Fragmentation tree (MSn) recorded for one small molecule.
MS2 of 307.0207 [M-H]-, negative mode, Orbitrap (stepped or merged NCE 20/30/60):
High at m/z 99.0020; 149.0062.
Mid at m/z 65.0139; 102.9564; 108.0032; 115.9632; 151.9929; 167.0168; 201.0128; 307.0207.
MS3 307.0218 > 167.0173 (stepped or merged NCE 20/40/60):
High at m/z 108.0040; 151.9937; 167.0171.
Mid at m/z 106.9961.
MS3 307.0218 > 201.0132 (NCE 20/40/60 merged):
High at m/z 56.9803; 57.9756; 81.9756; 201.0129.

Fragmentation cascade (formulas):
C13H11N2O3S2- -(C5H4N2OS)-> C8H7O2S-
Question: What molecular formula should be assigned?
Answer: C13H12N2O3S2
Question: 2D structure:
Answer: COC(=O)c1ccccc1SCC(=O)Nc1nccs1
